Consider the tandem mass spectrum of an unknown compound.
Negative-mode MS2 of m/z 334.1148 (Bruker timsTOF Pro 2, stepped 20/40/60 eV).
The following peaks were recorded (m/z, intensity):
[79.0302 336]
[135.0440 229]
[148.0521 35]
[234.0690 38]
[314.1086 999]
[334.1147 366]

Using [M-H]-, the arithmetic 334.1148 + 1.0073 gives 335.1221 Da for M.
Formula: C15H18FN5OS, +1.4 ppm, RDBE 9 (one of 57 candidates at 10 ppm).
Peak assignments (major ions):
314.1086 C15H16N5OS-, loss of hydrogen fluoride (FH)
234.0690 C11H12N3OS-, loss of C4H5FN2
148.0521 C7H6N3O-, loss of C8H11FN2S
135.0440 C6H5N3O-, loss of C9H12FN2S
79.0302 C4H3N2-, loss of C11H14FN3OS
Portions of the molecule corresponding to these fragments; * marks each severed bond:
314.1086 *C1CC(CNC(=O)c2ccnnc2)N(Cc2csc(C)n2)C1
234.0690 *C(=O)NCC1CC(*)CN1Cc1csc(C)n1
148.0521 *C(*)CNC(=O)c1ccnnc1
135.0440 *CNC(=O)c1ccnnc1
With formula C15H18FN5OS, the structure that explains the spectrum is Cc1nc(CN2CC(F)CC2CNC(=O)c2ccnnc2)cs1.
